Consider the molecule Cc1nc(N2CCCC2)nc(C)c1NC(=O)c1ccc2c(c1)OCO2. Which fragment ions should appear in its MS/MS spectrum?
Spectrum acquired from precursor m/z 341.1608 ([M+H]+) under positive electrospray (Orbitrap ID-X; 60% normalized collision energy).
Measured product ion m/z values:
strong (>30%): 149.023
medium (5-30%): 192.137 341.161 152.118 204.066 299.114 339.145 219.124 164.105 121.028 177.077 191.129
weak (<5%): 152.071 123.079 70.065 152.082 217.108 176.118 192.114 245.092
